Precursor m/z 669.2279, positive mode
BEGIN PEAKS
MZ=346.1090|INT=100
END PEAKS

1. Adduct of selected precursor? [2M+Na]+
2. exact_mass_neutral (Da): 323.1191
3. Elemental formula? C16H21NO4S
4. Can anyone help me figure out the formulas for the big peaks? 346.1090 C16H21NNaO4S+
5. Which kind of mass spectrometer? Bruker timsTOF Pro 2
6. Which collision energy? 60 eV
7. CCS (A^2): 256.4
